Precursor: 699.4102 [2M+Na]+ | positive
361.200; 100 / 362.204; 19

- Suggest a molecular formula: C20H26N4O
- Which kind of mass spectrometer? Bruker timsTOF Pro 2
- CE: 20/40/60 eV combined
- Collision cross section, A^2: 290.8
